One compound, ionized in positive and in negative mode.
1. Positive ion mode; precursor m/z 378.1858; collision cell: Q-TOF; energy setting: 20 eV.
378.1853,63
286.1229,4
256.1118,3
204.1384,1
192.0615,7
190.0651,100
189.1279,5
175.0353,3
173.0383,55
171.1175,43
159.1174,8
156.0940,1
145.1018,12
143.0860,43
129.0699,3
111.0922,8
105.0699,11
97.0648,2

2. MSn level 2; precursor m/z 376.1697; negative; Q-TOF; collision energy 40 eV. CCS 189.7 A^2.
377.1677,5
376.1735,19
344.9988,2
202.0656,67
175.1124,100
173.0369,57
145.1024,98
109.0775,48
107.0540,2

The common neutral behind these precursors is 377.1785 from 378.1858 as [M+H]+; 377.1770 from 376.1697 as [M-H]-.
formula	C19H27N3O3S
fragments	from the [M-H]- precursor, 202.0656 C7H12N3O2S-, 175.1124 C12H15O-, 145.1024 C11H13-, 109.0775 C6H9N2-
name	1,3,5-trimethyl-N-{[4-(2-methylphenyl)oxan-4-yl]methyl}-1H-pyrazole-4-sulfonamide
smiles	Cc1ccccc1C1(CNS(=O)(=O)c2c(C)nn(C)c2C)CCOCC1
